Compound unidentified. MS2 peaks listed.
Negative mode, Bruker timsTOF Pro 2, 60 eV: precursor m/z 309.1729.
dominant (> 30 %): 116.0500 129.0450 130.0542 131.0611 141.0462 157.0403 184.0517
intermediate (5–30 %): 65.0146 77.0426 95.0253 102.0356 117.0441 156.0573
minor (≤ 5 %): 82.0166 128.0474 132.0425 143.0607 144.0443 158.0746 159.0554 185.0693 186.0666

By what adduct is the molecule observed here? [M-H]-
Formula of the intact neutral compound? C18H22N4O
Which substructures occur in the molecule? amide, secondary amine, benzene ring, pyrrolidine, pyrazole
Canonical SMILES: O=C(Nc1cnn(-c2ccccc2)c1)C1CC2CCCCC2N1
